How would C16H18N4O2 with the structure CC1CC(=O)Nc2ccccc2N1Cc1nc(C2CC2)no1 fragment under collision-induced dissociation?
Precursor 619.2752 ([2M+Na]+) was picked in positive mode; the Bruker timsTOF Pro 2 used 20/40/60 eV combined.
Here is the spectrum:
strong (>30%): 321.1324 [C16H18N4NaO2+]
medium (5-30%): 169.0748 [C9H10N2Na+] 211.0837 [C11H12N2NaO+]
weak (<5%): 189.1021 [C11H13N2O+]
Ion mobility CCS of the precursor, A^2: 241.0
